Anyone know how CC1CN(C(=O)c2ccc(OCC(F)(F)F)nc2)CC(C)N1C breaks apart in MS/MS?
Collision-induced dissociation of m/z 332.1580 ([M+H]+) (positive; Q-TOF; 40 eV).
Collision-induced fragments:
strong (>30%): 204.028
medium (5-30%): 176.032 275.101
weak (<5%): 93.022 301.117
